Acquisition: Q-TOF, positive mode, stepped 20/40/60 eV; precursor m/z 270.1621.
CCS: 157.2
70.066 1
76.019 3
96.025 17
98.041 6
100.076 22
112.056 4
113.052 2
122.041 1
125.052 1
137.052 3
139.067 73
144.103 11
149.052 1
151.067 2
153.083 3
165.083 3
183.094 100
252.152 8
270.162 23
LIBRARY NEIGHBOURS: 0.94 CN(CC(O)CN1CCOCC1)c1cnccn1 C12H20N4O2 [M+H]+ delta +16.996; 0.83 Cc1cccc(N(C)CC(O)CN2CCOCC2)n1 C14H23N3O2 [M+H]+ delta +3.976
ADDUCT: [M+H]+
CANDIDATE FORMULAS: C15H24ClNO (+0.7 ppm), C13H20FN3O2 (+3.2 ppm), C13H23N3OS (-5.1 ppm), C8H21ClFN7 (+6.4 ppm), C16H19N3O (+7.5 ppm); 11 CHNOPSFCl formulas within 10 ppm
FORMULA: C13H20FN3O2
SMILES: C(C(O)CN(C)c1ccc(F)cn1)N1CCOCC1
NAME: 1-[(5-fluoropyridin-2-yl)(methyl)amino]-3-(morpholin-4-yl)propan-2-ol
